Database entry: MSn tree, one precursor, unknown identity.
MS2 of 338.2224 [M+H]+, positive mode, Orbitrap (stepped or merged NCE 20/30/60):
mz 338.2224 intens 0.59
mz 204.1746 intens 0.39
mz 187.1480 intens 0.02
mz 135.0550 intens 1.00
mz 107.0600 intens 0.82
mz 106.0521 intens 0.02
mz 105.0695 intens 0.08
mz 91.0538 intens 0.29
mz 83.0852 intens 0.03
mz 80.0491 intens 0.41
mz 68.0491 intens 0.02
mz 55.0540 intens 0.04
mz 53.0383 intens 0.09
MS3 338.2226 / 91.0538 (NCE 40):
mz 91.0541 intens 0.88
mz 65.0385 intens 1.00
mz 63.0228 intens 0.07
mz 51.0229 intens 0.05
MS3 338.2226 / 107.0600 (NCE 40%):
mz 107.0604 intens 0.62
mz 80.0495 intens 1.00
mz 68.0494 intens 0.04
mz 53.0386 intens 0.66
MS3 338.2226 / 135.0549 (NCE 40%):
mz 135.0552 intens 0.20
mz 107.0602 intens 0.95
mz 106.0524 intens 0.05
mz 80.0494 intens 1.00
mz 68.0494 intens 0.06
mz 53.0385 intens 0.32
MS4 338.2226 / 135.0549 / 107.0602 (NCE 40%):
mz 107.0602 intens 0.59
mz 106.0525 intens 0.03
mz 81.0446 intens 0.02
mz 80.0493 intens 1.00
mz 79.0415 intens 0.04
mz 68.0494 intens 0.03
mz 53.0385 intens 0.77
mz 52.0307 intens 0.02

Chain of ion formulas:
C21H28N3O+, minus C14H21N3O gives C7H7+
C21H28N3O+, minus C15H21NO gives C6H7N2+
C21H28N3O+, minus C14H21N gives C7H7N2O+, minus CO gives C6H7N2+
formula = C21H27N3O
smiles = O=C(NCC1(Cc2ccccc2)CCCCC1)C1CC1c1c[nH]cn1
